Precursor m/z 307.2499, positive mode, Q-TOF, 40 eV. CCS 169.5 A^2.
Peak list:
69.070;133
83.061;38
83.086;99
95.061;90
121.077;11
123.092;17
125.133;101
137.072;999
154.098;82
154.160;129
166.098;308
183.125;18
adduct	[M+H]+
neutral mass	306.2420
precursor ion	C17H31N4O+
fragments	166.098 C8H12N3O+; 137.072 C7H9N2O+; 69.070 C5H9+
formula	C17H30N4O
rdbe	5
groups	amide; secondary amine; pyrazole
smiles	CC1CC(C)(C)CCC1NCC(Cc1cnn(C)c1)C(N)=O
name	2-[(1-methyl-1H-pyrazol-4-yl)methyl]-3-[(2,4,4-trimethylcyclohexyl)amino]propanamide
